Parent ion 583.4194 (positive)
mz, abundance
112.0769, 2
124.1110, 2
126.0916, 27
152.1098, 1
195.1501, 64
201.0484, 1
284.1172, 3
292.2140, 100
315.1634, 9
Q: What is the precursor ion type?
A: [2M+H]+
Q: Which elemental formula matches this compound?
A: C15H25N5O
Q: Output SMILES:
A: CCc1nncn1CCNC(=O)C1CCCNC1C1CC1
Q: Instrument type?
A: Bruker timsTOF Pro 2
Q: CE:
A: stepped 20/40/60 eV
Q: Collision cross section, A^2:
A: 239.0
